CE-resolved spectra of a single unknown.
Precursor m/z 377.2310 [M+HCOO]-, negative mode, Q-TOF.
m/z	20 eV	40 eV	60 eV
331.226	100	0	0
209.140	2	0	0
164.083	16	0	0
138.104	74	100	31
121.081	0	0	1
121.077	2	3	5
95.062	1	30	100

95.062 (C5H7N2-) becomes the base peak at high energy, while 331.226 (C17H27N6O-) holds that role at low energy.
- Major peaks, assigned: 331.226 C17H27N6O-; 164.083 C8H10N3O-; 138.104 C7H12N3-; 95.062 C5H7N2-
- Which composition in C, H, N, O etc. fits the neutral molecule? C17H28N6O
- Name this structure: 3-[(3,5-diethyl-1-methyl-1H-pyrazol-4-yl)methyl]-1-[1-(5-methyl-1H-pyrazol-3-yl)propan-2-yl]urea
- Assigned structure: CCc1nn(C)c(CC)c1CNC(=O)NC(C)Cc1cc(C)[nH]n1
